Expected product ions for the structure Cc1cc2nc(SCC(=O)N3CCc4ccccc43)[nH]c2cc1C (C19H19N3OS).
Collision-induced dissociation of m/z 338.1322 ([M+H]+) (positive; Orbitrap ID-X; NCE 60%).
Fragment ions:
118.0648 5 C8H8N+
120.0804 5 C8H10N+
132.0804 33 C9H10N+
147.0913 26 C9H11N2+
150.0369 6 C8H8NS+
177.0478 100 C9H9N2S+
191.0635 74 C10H11N2S+
219.0586 32 C11H11N2OS+
